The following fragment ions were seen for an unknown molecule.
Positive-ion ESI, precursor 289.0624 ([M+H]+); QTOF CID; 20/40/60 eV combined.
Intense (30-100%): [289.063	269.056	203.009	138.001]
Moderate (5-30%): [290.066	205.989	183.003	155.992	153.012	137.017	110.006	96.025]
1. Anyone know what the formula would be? C12H11F3N2OS
2. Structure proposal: O=C(NC1CC=CC1)c1cccnc1SC(F)(F)F
